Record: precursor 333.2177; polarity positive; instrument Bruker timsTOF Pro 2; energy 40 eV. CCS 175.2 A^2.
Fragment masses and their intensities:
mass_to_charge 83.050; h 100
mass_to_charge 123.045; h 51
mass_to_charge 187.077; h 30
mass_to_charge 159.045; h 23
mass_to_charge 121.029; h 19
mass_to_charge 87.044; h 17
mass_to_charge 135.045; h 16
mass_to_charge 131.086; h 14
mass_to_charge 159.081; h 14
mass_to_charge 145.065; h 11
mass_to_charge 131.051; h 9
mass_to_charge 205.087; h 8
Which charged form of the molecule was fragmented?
[M+H]+
Exact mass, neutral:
332.2100
Write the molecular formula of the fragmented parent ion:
C19H29N2O3+
Key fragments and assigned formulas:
187.077 C12H11O2+, 123.045 C7H7O2+, 83.050 C5H7O+
How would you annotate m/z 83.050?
C5H7O+
For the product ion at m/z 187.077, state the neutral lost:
C7H18N2O
What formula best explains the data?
C19H28N2O3
Calc. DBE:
7
Functional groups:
amide; secondary amine; benzene ring; piperidine
Structure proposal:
N(C)CC1CCCN(C(=O)c2ccccc2OCC2CCCO2)C1
